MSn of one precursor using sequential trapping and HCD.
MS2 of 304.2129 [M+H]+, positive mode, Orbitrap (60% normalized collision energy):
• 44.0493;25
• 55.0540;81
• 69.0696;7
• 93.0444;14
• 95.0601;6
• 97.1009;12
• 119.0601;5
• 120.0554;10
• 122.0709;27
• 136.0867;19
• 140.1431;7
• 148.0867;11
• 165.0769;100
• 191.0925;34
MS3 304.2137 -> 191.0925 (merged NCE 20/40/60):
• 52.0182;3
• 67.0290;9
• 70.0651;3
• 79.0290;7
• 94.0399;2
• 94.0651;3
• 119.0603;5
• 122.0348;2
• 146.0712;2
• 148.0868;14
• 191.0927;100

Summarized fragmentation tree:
C16H26N5O+ -(C7H15N)-> C9H11N4O+
1. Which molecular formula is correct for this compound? C16H25N5O
2. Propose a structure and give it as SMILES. NC(=O)c1cc(N2CCN(CC3CCCCC3)CC2)ncn1
